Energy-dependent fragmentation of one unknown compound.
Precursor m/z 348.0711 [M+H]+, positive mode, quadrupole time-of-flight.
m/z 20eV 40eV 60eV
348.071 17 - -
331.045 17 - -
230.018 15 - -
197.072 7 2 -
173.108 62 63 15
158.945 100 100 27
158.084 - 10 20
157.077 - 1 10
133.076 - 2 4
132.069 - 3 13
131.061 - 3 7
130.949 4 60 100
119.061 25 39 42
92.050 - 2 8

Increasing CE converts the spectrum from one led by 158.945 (C5H4BrO+) to one led by 130.949 (C4H4Br+).
Main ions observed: 331.045 C16H16BrN2O+; 230.018 C9H13BrNO+; 173.108 C11H13N2+; 158.945 C5H4BrO+; 158.084 C10H10N2+; 157.077 C10H9N2+; 132.069 C8H8N2+; 130.949 C4H4Br+
Top-ranked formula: C16H18BrN3O
What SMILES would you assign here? CC(C)C(NCc1ccc(Br)o1)c1nc2ccccc2[nH]1
